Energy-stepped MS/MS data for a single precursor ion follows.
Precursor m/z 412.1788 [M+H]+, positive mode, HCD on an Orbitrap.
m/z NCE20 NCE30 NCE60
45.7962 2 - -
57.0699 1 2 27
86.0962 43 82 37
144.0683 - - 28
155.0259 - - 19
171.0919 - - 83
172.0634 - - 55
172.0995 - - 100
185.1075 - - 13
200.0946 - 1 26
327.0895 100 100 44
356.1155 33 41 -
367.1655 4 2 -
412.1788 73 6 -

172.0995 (C11H12N2+) becomes the base peak at high energy, while 327.0895 (C18H16ClN2O2+) holds that role at low energy.
formula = C23H26ClN3O2
smiles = CC(C)(C)N1CC(c2nc3ccccc3n2CCOc2ccccc2Cl)CC1=O
